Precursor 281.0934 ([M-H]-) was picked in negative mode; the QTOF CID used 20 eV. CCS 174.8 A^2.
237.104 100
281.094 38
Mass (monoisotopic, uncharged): 282.1004
Candidate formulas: C16H14N2O3 (+0.8 ppm), C8H15F5N2O3 (+1.4 ppm), C13H15FN2O4 (-3.2 ppm), C14H13F3N2O (+9.5 ppm), C12H20ClFO4 (-9.7 ppm); 33 CHNOPSFCl formulas within 10 ppm
What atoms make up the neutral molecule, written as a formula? C16H14N2O3
Q: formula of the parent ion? C16H13N2O3-
Fragment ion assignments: 237.104 C15H13N2O-
What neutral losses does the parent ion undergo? CO2 (carbon dioxide) to 237.104
Anyone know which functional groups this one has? carboxylic acid; amide; benzene ring; pyridine
Propose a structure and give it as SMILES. O=C(O)c1ccc2c(c1)CN(C(=O)c1cccnc1)CC2
